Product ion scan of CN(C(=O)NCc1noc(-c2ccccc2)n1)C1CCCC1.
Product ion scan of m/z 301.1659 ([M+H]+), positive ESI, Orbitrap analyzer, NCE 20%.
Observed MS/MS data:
high (above 30% of base peak): 126.0909 [C7H12NO+] | mid (5-30%): 58.0285 [C2H4NO+] 69.0695 [C5H9+] 169.1081 [C7H13N4O+] | low (below 5%): 100.1117 [C6H14N+] 133.0647 176.0816 [C9H10N3O+] 202.0609 [C10H8N3O2+] 301.1653 [C16H21N4O2+]
